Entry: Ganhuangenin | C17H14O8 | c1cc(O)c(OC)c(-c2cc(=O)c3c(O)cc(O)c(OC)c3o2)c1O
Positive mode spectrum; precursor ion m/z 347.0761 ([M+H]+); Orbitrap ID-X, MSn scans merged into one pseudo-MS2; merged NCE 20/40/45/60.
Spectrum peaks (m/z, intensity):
347.076 → 100 C17H15O8+ / 332.052 → 23 C16H12O8+ / 317.029 → 24 C15H9O8+ / 314.042 → 45 C16H10O7+ / 289.034 → 18 C14H9O7+ / 286.047 → 17 C15H10O6+ / 169.013 → 32 / 150.031 → 19 C8H6O3+
